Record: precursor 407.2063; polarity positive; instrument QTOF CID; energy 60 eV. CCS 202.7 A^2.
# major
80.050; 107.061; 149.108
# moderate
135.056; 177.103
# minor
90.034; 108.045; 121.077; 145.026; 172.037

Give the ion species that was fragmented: [M+H]+
Give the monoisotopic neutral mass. 406.1980
Assigned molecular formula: C21H25F3N4O
Fragment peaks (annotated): 177.103 C10H13N2O+, 135.056 C7H7N2O+, 107.061 C6H7N2+, 80.050 C5H6N+
Enter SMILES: CCCn1ncc(C(=O)NC2CCN(c3ccc(C(F)(F)F)cc3)C2)c1C1CC1
